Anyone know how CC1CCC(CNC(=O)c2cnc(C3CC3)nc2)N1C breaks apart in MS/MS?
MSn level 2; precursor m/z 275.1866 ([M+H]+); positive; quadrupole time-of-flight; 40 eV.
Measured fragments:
**tall [> 30 %]** 112.1127, 119.0609, 147.0559
**medium [5–30 %]** 70.0653, 81.0701, 92.0499, 98.0969, 275.1871
Collision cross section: 171.2
